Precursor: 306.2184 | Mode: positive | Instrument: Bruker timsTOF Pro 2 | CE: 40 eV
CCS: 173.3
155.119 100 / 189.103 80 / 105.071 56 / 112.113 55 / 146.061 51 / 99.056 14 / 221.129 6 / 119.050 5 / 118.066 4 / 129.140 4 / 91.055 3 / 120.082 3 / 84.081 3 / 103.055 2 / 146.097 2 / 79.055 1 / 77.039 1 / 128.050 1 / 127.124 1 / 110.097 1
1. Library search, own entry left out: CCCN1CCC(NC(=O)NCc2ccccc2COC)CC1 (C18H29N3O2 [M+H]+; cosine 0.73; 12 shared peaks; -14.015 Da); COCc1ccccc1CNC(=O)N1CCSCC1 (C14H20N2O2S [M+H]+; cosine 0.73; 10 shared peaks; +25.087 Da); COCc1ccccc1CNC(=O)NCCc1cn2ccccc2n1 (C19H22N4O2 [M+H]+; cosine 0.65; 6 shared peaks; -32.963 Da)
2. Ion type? [M+H]+
3. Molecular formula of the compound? C17H27N3O2
4. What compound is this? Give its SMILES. COCc1ccccc1CNC(=O)NCCN1CCCCC1
